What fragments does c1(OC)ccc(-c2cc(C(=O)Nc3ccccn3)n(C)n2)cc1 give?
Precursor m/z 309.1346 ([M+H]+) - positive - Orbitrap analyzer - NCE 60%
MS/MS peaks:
big peaks (30-100%): m/z 96.0441; 121.0394 [C6H5N2O+]; 146.0598; 174.0787 [C10H10N2O+]; 187.0866 [C11H11N2O+]
mid-size peaks (5-30%): m/z 51.0229; 78.0336 [C5H4N+]; 119.0489; 172.0631 [C10H8N2O+]; 189.1023 [C11H13N2O+]; 215.0817 [C12H11N2O2+]
small peaks (0-5%): m/z 42.0338; 133.0522; 147.0676; 148.0755; 276.1011 [C16H12N4O+]
